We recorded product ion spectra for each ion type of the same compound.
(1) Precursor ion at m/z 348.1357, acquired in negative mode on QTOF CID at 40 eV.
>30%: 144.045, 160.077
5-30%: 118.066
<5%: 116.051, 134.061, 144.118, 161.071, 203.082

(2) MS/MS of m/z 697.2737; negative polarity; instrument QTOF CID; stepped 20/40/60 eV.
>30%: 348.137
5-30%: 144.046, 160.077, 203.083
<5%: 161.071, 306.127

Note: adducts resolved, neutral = 349.1430 from 348.1357 as [M-H]-, 349.1405 from 697.2737 as [2M-H]-.
- Neutral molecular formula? C20H19N3O3
- Major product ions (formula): from the [2M-H]- precursor, 348.137 C20H18N3O3-; 203.083 C11H11N2O2-; 160.077 C10H10NO-; 144.046 C9H6NO-
- Report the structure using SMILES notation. CC(=O)Nc1cccc(C(C)NC(=O)c2cc3ccccc3c(=O)[nH]2)c1
